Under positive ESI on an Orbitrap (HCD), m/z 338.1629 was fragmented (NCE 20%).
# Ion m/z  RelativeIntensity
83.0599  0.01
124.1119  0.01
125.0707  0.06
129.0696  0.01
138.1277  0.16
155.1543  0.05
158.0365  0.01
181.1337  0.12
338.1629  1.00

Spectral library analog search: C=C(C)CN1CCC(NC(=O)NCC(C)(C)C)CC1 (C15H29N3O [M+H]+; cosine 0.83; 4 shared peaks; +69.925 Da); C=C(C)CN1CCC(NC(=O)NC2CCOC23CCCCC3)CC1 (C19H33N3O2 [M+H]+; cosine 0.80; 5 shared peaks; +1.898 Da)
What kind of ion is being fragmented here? [M+H]+
State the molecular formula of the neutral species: C17H24ClN3O2
What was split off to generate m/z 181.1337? C7H8ClNO
Structure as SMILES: COc1ccc(Cl)cc1NC(=O)NC1CC2CCCC(C1)N2C
